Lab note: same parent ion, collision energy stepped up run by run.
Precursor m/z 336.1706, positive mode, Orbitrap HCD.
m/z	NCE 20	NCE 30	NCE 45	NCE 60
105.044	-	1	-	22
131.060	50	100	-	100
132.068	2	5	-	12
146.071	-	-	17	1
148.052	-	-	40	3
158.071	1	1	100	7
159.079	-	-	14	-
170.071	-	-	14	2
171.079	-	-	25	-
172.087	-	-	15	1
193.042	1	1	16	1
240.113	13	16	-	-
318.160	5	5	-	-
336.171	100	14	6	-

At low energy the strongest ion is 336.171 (C20H22N3O2+), but at high energy 131.060 (C8H7N2+) outgrows it.
{"adduct": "[M+H]+", "formula": "C20H21N3O2", "smiles": "O=C(Nc1cccc(OCc2cn3ccccc3n2)c1)C1CCCC1"}
